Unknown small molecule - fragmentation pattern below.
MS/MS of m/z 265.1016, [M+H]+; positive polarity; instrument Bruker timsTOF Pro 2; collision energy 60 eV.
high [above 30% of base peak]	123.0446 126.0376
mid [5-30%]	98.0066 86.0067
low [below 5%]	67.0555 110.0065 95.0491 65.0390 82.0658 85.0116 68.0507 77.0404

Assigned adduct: [M+H]+. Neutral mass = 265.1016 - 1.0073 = 264.0943 Da.
A 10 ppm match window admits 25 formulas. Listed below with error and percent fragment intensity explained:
C13H16N2O2S +4.1 ppm, 100%
C8H17ClN6S +7.3 ppm, 100%
C8H14F2N6S -9.6 ppm, 100%
Candidates C13H16N2O2S and C8H17ClN6S share identical fragment coverage; final call C13H16N2O2S (+4.1 ppm, RDBE 7).
Explained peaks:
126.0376 C6H8NS+, loss of C7H9NO2
123.0446 C7H7O2+, loss of C6H10N2S
110.0065 C5H4NS+, loss of C8H13NO2
86.0067 C3H4NS+, loss of C10H13NO2
67.0555 C5H7+, loss of C8H10N2O2S
Here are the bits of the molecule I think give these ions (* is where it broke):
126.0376 *C(C)(C)c1nccs1
123.0446 *C(=O)c1c(C)coc1C
86.0067 *c1nccs1
Conclusion: 2,4-dimethyl-N-[2-(1,3-thiazol-2-yl)propan-2-yl]furan-3-carboxamide, C13H16N2O2S, Cc1coc(C)c1C(=O)NC(C)(C)c1nccs1.
